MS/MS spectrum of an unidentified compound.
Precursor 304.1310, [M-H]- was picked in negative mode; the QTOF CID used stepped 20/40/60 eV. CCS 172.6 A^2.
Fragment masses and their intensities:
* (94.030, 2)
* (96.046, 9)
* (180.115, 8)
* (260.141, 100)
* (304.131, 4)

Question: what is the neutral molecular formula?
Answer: C15H19N3O4
Question: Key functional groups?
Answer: carboxylic acid, amide, furan, pyrazole
Question: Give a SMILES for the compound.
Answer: Cc1nn(C)c(C)c1C(C)C(=O)NCc1ccc(C(=O)O)o1
